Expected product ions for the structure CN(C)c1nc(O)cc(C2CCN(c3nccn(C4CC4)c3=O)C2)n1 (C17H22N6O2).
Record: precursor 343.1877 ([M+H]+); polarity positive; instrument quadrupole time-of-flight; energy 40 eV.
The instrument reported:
MODERATE: m/z 164.1187 [C9H14N3+]	343.1887 [C17H23N6O2+]	228.1138
MAJOR: m/z 192.1137 [C10H14N3O+]	180.1136 [C9H14N3O+]	122.0604	164.0822 [C8H10N3O+]	256.1086
Ion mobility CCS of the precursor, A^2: 180.2
